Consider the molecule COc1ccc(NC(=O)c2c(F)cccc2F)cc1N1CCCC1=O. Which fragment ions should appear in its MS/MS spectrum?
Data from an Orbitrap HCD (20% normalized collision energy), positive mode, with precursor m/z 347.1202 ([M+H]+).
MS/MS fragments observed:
141.0146 (2)[C7H3F2O+]  329.1100 (18)[C18H15F2N2O2+]  332.0971 (2)[C17H14F2N2O3+]  347.1203 (100)[C18H17F2N2O3+]
